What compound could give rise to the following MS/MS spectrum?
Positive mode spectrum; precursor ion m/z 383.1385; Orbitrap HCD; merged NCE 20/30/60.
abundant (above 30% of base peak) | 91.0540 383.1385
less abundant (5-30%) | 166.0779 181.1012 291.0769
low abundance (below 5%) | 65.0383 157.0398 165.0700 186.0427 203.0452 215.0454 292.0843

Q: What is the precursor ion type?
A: [M+H]+
Q: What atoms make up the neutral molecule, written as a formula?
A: C24H18N2O3
Q: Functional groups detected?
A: nitrile, benzene ring, pyridine
Q: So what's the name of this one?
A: 6,7-bis(benzyloxy)-4-oxo-1,4-dihydroquinoline-3-carbonitrile
Q: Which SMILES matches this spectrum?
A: N#Cc1c[nH]c2cc(OCc3ccccc3)c(OCc3ccccc3)cc2c1=O
